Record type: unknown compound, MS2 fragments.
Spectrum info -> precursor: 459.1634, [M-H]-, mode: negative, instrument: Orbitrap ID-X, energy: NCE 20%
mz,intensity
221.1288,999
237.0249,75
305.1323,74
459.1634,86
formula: C23H29ClN4O2S
smiles: Cc1ncc(Cl)cc1NCc1ccc(C(=O)NC(CC2CCCC2)C(=O)NC2CC2)s1
